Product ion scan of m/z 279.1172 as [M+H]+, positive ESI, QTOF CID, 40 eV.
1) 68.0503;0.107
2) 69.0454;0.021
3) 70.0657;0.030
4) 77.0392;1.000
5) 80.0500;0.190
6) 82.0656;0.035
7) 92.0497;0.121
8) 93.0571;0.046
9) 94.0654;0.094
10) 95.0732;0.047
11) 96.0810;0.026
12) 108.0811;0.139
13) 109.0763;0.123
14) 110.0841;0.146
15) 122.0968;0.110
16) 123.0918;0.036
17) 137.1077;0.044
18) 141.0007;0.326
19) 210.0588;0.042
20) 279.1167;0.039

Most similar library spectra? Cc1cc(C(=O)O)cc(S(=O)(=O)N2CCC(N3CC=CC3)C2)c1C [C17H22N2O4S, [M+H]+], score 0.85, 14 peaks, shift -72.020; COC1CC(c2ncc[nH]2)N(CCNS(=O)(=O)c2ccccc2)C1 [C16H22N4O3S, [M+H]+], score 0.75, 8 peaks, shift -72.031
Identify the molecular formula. C14H18N2O2S
SMILES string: O=S(=O)(c1ccccc1)N1CCC(N2CC=CC2)C1
Library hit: 1-[1-(benzenesulfonyl)pyrrolidin-3-yl]-2,5-dihydro-1H-pyrrole
